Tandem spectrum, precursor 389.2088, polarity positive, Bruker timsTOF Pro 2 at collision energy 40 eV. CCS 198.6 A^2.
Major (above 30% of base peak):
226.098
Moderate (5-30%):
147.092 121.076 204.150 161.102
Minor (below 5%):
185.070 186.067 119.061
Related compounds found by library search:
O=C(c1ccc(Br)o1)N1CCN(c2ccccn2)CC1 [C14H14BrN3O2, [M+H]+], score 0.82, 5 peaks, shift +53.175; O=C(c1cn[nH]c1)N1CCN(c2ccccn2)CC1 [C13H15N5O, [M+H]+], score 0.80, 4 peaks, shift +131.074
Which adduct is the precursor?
[M+H]+
Formulas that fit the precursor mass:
C19H33O6P (+0.1 ppm), C22H24N6O (+0.9 ppm), C15H30F2N2O7 (-1.5 ppm), C11H26F2N8O5 (+5.4 ppm); 76 CHNOPSFCl formulas within 10 ppm
Predicted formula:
C22H24N6O
Identify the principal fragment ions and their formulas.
226.098 C13H12N3O+; 204.150 C12H18N3+; 147.092 C9H11N2+; 121.076 C7H9N2+
Give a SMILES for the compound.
CC(CN1CCN(c2ccccn2)CC1)Nc1ncnc2c1oc1ccccc12
